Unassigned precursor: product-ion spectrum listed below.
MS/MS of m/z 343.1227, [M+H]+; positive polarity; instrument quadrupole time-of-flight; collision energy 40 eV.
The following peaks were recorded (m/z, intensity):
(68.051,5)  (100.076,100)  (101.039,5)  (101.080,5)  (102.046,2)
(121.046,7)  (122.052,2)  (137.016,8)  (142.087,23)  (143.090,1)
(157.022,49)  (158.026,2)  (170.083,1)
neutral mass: 342.1146
precursor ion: C16H21ClFN2O3+
formula: C16H20ClFN2O3
rdbe: 7
groups: amide; methoxy; benzene ring; pyrrolidine; aryl fluoride; aryl chloride
smiles: COC1CC(C(=O)NC(C)c2ccc(F)cc2Cl)N(C(C)=O)C1
name: (2R,4S)-1-acetyl-N-[(1S)-1-(2-chloro-4-fluorophenyl)ethyl]-4-methoxypyrrolidine-2-carboxamide
